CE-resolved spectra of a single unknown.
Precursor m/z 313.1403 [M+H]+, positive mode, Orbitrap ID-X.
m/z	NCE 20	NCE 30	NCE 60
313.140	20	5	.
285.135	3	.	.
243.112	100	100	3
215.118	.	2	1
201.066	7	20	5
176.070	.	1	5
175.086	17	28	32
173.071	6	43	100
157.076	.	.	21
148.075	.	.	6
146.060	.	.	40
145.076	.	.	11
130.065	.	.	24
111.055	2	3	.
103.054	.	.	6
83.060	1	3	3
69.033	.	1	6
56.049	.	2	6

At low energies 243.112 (C14H15N2O2+) dominates the spectrum; 173.071 (C10H9N2O+) does so at high energies.
Assigned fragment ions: 243.112 C14H15N2O2+, 201.066 C11H9N2O2+, 175.086 C10H11N2O+, 173.071 C10H9N2O+, 157.076 C10H9N2+, 146.060 C9H8NO+, 145.076 C9H9N2+, 130.065 C9H8N+
Elemental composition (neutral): C15H16N6O2
In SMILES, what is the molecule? Cc1cc(=O)[nH]c2cc(NC(=O)CCCn3cnnn3)ccc12
